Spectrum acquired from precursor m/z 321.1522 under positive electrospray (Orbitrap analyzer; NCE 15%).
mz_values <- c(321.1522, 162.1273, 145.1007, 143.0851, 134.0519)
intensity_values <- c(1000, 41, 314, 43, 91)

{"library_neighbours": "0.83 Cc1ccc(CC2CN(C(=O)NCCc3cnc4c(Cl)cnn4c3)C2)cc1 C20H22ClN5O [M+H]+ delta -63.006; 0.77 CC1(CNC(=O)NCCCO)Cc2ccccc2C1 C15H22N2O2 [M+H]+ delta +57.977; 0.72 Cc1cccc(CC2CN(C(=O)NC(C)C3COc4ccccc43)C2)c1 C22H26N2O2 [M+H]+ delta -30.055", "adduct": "[M+H]+", "formula": "C16H18F2N4O", "fragments": "162.1273 C11H16N+; 145.1007 C11H13+; 143.0851 C11H11+; 134.0519 C4H6F2N3+", "smiles": "n1(C(F)F)cc(NC(=O)N2CC(Cc3ccccc3C)C2)cn1"}
